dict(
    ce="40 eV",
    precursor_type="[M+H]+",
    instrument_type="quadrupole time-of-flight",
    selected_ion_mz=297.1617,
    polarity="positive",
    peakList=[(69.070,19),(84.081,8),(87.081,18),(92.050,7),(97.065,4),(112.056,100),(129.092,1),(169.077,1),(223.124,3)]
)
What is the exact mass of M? 296.1536
Parent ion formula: C15H22FN2O3+
Top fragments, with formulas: 112.056 C6H7FN+, 87.081 C5H11O+, 69.070 C5H9+
Which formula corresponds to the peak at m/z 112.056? C6H7FN+
How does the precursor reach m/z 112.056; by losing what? C9H15NO3
Elemental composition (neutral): C15H21FN2O3
Structural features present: ester, amide, methoxy, secondary amine, benzene ring, aryl fluoride
Elucidated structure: Fc1ccccc1NC(=O)CNC(C)(CC)CC(=O)OC
